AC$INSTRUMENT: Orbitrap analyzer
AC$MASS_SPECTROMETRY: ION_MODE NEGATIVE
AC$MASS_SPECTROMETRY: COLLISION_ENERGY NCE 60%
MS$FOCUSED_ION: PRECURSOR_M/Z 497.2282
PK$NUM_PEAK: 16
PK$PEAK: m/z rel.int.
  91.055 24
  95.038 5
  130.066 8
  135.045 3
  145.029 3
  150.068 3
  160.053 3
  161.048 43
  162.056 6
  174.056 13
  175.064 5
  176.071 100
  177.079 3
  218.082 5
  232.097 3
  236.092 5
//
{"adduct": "[M-H]-", "formula": "C27H34N2O7", "rdbe": "12", "class": "Amino acids, peptides, and analogues", "groups": "carboxylic acid; ester; amide; methoxy; secondary amine; benzene ring", "smiles": "CCOC(=O)C(CCc1ccccc1)NC(C)C(=O)N1Cc2cc(OC)c(OC)cc2CC1C(=O)O", "name": "Moexipril"}
